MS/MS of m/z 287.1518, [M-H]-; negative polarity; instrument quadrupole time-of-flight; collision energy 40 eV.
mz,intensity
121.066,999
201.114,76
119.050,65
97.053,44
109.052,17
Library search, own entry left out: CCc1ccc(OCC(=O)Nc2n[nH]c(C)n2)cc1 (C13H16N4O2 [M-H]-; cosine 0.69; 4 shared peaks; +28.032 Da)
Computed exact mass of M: 288.1586
What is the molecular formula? C15H20N4O2
Which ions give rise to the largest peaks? 201.114 C11H13N4-, 121.066 C8H9O-, 119.050 C8H7O-, 97.053 C3H5N4-
Which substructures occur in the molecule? amide, benzene ring
Putative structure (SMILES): CCn1nc(C)nc1NC(=O)COc1ccc(C)c(C)c1
